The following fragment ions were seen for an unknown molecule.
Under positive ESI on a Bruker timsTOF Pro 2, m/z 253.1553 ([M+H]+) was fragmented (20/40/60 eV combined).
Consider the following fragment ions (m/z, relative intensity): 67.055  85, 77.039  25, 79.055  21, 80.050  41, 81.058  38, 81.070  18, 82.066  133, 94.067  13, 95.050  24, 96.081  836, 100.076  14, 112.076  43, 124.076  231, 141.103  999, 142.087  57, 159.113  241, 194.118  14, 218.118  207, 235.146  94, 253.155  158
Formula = C13H20N2O3
Smiles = NC(=O)CC1(O)CCCN(C(=O)C2CC=CC2)C1
Name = 2-[1-(cyclopent-3-ene-1-carbonyl)-3-hydroxypiperidin-3-yl]acetamide
